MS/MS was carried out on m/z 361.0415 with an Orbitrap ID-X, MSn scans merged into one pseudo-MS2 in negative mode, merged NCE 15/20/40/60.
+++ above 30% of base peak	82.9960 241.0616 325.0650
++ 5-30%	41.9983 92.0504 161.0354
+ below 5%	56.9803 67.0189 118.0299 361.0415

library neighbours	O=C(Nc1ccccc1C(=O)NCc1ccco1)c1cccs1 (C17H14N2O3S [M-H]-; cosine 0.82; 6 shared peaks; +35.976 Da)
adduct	[M+Cl]-
formula	C17H14N2O3S
precursor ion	C17H14ClN2O3S-
fragments	325.0650 C17H13N2O3S-; 241.0616 C13H9N2O3-; 161.0354 C8H5N2O2-; 82.9960 C4H3S-; 41.9983 CNO-
smiles	O=C(NCc1ccco1)c1cccc(NC(=O)c2cccs2)c1
